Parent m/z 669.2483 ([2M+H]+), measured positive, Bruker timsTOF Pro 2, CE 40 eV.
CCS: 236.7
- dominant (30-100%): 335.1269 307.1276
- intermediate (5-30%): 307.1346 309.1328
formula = C16H19ClN4O2
fragments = 335.1269 C16H20ClN4O2+
